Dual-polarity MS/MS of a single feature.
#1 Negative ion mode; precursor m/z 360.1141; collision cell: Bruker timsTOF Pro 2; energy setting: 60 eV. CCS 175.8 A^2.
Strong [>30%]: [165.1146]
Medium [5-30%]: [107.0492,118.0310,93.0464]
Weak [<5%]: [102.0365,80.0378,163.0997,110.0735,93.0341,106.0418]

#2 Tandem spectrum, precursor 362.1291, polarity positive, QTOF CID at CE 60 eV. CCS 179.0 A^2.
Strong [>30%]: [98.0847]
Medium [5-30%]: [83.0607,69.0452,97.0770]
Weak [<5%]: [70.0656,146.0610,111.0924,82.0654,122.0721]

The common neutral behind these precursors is 361.1214 from 360.1141 as [M-H]-; 361.1218 from 362.1291 as [M+H]+.
- Best-fit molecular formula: C16H19N5O3S
- Which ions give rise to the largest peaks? from the [M+H]+ precursor, 98.0847 C5H10N2+; 97.0770 C5H9N2+; 83.0607 C4H7N2+; 69.0452 C3H5N2+
- Identity: 3-({[3-(1H-imidazol-2-yl)-4-methylpiperazin-1-yl]sulfonyl}methyl)-1,2-benzoxazole
- Predicted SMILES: CN1CCN(S(=O)(=O)Cc2noc3ccccc23)CC1c1ncc[nH]1
